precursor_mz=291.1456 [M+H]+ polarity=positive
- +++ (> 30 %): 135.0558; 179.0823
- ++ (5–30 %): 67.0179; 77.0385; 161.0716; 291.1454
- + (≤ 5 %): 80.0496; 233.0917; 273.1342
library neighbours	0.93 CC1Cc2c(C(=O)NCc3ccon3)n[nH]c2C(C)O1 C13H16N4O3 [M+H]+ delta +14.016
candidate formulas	C14H18N4O3 (+1.5 ppm), C9H18F4N4O2 (+6.0 ppm), C13H22O7 (+6.1 ppm), C14H21ClF2N2 (+7.6 ppm), C14H18F4N2 (-7.9 ppm); 18 CHNOPSFCl formulas within 10 ppm
formula	C14H18N4O3
precursor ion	C14H19N4O3+
fragments	179.0823 C9H11N2O2+; 135.0558 C7H7N2O+; 67.0179 C4H3O+
smiles	Cc1cc(CNC(=O)c2n[nH]c3c2CC(C)OC3C)on1
name	rac-(5R,7S)-5,7-dimethyl-N-[(3-methyl-1,2-oxazol-5-yl)methyl]-1H,4H,5H,7H-pyrano[3,4-c]pyrazole-3-carboxamide
instrument	Bruker timsTOF Pro 2
collision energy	20/40/60 eV combined
ccs	169.8
